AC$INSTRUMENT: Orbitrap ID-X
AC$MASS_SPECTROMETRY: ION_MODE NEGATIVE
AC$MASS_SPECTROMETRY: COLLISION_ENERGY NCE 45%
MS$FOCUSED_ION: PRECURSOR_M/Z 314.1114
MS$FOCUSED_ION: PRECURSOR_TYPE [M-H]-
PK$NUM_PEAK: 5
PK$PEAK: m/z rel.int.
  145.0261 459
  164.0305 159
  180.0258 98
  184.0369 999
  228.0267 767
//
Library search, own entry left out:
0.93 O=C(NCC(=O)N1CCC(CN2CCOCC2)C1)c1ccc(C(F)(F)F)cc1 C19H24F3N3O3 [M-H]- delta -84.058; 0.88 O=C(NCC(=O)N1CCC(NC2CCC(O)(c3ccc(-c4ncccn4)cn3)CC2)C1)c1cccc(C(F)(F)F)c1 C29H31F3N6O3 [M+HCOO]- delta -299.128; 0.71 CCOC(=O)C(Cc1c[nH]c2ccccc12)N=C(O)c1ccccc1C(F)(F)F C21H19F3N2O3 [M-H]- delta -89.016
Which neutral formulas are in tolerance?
C17H15F2N3O (+1.1 ppm), C14H16F3N3O2 (-2.5 ppm), C14H22ClN3OS (+4.7 ppm); 22 CHNOPSFCl formulas within 5 ppm
What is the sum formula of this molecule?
C14H16F3N3O2
Precursor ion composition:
C14H15F3N3O2-
SMILES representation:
O=C(CNC(=O)c1cccc(C(F)(F)F)c1)N1CCC(N)C1
